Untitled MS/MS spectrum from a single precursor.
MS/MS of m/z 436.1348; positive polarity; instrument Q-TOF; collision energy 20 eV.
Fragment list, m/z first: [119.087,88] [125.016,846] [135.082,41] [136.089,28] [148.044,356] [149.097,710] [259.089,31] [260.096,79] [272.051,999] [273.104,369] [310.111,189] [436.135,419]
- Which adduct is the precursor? [M+H]+
- Determine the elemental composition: C22H26ClNO4S
- SMILES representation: Cc1cc(C)c(OCC(=O)N(Cc2cccc(Cl)c2)C2CCS(=O)(=O)C2)c(C)c1
